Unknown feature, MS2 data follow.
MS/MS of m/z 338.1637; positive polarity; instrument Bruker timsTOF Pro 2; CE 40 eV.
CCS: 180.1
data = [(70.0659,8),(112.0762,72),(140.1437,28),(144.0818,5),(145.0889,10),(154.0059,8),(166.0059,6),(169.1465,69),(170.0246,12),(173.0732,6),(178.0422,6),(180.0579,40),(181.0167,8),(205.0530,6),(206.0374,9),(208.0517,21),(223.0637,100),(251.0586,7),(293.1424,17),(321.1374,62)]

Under [M+H]+, neutral M equals 338.1637 - 1.0073 = 337.1564 Da.
Of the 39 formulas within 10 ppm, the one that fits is C17H24ClN3O2 (+2.1 ppm, RDBE 7).
Which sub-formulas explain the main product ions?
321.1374 C17H22ClN2O2+, loss of ammonia (H3N)
223.0637 C11H12ClN2O+, loss of C6H13NO
208.0517 C11H11ClNO+, loss of C6H14N2O
180.0579 C10H11ClN+, loss of C7H14N2O2
169.1465 C10H19NO+, loss of C7H6ClN2O
140.1437 C9H18N+, loss of C8H7ClN2O2
112.0762 C6H10NO+, loss of C11H15ClN2O
These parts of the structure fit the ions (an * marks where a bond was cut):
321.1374 *C(=O)c1cc(NC2CCCN(CC(C)(C)C)C2=O)ccc1Cl
169.1465 *C1CCCN(CC(C)(C)C)C1=O
It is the C17H24ClN3O2 compound drawn as CC(C)(C)CN1CCCC(Nc2ccc(Cl)c(C(N)=O)c2)C1=O.
